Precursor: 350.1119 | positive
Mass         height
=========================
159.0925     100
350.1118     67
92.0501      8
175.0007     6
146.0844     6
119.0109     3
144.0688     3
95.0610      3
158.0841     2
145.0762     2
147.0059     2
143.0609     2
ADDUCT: [M+H]+
NEUTRAL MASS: 349.1038
FORMULA: C17H14F3N3O2
FRAGMENTS: 175.0007 C7H2F3O2+; 146.0844 C9H10N2+; 144.0688 C9H8N2+; 119.0109 C5H2F3+
SMILES: Cc1cccn2cc(CCNC(=O)c3cc(F)c(F)c(O)c3F)nc12
INSTRUMENT: Bruker timsTOF Pro 2
COLLISION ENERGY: stepped 20/40/60 eV
CCS: 176.8
